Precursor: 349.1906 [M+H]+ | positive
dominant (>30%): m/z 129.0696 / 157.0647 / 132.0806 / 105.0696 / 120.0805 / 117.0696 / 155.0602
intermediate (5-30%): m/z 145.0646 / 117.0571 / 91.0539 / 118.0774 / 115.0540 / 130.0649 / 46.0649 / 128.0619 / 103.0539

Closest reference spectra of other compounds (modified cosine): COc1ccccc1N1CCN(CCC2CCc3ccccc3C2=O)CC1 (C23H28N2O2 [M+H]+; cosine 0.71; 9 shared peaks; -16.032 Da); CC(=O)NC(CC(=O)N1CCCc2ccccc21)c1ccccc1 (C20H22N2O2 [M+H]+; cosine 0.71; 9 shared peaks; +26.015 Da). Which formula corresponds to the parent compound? C22H24N2O2. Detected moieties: amide, tertiary amine, benzene ring. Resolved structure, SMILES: CN(C)C(CNC(=O)COc1ccc2ccccc2c1)c1ccccc1. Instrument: Orbitrap ID-X. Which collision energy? NCE 60.
